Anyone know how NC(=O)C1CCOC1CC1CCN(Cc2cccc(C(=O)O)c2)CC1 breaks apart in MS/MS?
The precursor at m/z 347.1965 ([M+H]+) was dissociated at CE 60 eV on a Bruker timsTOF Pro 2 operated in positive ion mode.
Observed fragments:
77.0395 190
79.0552 112
82.0660 63
89.0393 59
91.0549 66
107.0498 144
117.0342 24
135.0447 999
CCS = 176.2
